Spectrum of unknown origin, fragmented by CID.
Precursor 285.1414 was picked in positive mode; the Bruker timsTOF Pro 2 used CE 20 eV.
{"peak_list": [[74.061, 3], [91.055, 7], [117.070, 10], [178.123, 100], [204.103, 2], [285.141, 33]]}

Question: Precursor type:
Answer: [M+H]+
Question: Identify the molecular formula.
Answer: C14H18F2N2O2
Question: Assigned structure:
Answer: O=C(NCC(F)F)N1CCOC(Cc2ccccc2)C1
